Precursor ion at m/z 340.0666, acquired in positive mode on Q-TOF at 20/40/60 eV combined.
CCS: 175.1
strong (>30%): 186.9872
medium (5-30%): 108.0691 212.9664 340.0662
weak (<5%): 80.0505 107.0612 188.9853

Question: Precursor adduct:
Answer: [M+H]+
Question: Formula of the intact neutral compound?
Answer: C14H18BrN3O2
Question: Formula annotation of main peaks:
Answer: 212.9664 C7H6BrN2O+; 186.9872 C6H8BrN2+; 108.0691 C6H8N2+
Question: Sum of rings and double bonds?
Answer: 7
Question: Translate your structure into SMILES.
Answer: Cc1nccc(NC(=O)NC2CCOC2C2CC2)c1Br
